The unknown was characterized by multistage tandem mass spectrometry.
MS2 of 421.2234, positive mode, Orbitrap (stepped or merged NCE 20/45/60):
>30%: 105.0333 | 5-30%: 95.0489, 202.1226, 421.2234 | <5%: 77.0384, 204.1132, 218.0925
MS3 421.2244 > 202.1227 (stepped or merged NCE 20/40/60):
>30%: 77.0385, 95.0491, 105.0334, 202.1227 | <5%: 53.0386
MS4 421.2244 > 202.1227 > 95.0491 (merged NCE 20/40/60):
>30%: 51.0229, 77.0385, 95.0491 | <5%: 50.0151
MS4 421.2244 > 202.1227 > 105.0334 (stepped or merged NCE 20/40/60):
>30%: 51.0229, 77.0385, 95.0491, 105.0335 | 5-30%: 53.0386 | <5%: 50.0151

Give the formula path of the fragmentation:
C24H29N4O3+ -(C11H13N3O2)-> C13H16NO+ -(C7H9N)-> C6H7O+
C24H29N4O3+ -(C11H13N3O2)-> C13H16NO+ -(C6H11N)-> C7H5O+
Adduct	[M+H]+
Formula	C24H28N4O3
Smiles	COCCn1c(NC(=O)C2(C)CCCN(C(=O)c3ccccc3)C2)nc2ccccc21
